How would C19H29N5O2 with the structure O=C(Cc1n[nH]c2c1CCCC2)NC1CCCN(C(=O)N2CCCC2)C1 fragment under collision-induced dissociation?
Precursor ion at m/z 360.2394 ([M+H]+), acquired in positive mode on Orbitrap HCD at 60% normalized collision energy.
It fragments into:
Large, above 30% of base peak: 84.0805 [C5H10N+]; 135.0916 [C8H11N2+]; 162.1026 [C9H12N3+]. Medium, 5-30%: 55.0540 [C4H7+]; 56.0493 [C3H6N+]; 72.0805 [C4H10N+]; 98.0598 [C5H8NO+]; 163.0866 [C9H11N2O+]. Small, below 5%: 67.0540 [C5H7+]; 99.0914 [C5H11N2+]; 127.0865 [C6H11N2O+]; 128.0704; 181.1337 [C10H17N2O+].
